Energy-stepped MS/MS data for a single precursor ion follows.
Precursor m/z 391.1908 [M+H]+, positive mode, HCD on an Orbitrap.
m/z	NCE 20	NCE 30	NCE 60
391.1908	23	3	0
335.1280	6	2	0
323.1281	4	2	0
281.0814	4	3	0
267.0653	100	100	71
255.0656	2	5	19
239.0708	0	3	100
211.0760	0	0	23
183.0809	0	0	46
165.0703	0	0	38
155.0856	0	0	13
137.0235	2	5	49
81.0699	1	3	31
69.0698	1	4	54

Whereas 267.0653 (C16H11O4+) is the most intense fragment under gentle conditions, 239.0708 (C15H11O3+) prevails under harsh ones.
Question: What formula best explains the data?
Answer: C25H26O4
Question: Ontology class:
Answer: Phenylpropanoids and polyketides > Isoflavonoids > Isoflav-2-enes
Question: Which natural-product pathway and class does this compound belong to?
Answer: Shikimates and Phenylpropanoids; Isoflavonoids
Question: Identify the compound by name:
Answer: Corylifol A
Question: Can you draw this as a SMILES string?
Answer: CC(C)=CCCC(C)=CCc1cc(-c2coc3cc(O)ccc3c2=O)ccc1O
Question: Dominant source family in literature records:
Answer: Fabaceae
